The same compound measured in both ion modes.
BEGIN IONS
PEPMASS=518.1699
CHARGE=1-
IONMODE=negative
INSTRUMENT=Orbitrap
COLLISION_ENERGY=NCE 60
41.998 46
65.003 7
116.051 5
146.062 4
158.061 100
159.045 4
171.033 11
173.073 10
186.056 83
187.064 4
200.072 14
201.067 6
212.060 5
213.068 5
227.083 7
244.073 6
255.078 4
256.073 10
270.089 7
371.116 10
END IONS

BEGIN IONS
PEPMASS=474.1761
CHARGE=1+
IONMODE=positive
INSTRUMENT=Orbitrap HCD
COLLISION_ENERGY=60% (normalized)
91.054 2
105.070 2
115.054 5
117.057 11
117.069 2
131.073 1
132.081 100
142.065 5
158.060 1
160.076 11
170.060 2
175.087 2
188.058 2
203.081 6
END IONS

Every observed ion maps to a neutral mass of 473.1717 from 518.1699 as [M+HCOO]-; 473.1688 from 474.1761 as [M+H]+.
{"formula": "C25H23N5O5", "fragments": "from the [M+H]+ precursor, 203.081 C11H11N2O2+; 160.076 C10H10NO+; 132.081 C9H10N+; 117.057 C8H7N+; 115.054 C9H7+", "smiles": "Cc1cc(-c2cc(C(=O)NCc3cccc(C4(C)NC(=O)NC4=O)c3)c3c(C)noc3n2)c(C)o1"}
